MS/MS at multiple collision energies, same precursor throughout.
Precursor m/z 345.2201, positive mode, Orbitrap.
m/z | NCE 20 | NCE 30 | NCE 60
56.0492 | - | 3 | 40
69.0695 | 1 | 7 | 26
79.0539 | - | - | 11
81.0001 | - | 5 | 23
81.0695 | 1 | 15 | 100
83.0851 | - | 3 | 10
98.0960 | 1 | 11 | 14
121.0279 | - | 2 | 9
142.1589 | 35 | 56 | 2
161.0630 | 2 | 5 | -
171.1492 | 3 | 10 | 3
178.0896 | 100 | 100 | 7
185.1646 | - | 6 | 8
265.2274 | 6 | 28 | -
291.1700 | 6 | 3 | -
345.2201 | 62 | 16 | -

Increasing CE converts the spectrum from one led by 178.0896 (C7H16NO2S+) to one led by 81.0695 (C6H9+).
Fragmented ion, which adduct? [M+H]+. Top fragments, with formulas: 265.2274 C16H29N2O+; 178.0896 C7H16NO2S+; 142.1589 C9H20N+; 98.0960 C6H12N+; 81.0695 C6H9+; 81.0001 CH5O2S+; 79.0539 C6H7+; 69.0695 C5H9+. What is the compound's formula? C17H32N2O3S. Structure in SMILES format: CC1CCCCC1CCNC(=O)NC1CCCC(S(C)(=O)=O)C1.
